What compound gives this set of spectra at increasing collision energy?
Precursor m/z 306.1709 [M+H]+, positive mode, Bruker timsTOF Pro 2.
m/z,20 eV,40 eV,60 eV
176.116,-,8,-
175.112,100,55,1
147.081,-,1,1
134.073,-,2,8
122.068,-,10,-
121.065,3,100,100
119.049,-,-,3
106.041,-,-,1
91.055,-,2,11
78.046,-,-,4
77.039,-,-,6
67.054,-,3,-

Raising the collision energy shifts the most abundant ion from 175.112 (C12H15O+) to 121.065 (C8H9O+).
Fragments	175.112 C12H15O+; 121.065 C8H9O+; 91.055 C7H7+
Formula	C17H23NO4
Smiles	COC(=O)C(C)NC(=O)C1(c2ccc(OC)cc2)CCCC1
Name	methyl (2S)-2-{[1-(4-methoxyphenyl)cyclopentyl]formamido}propanoate
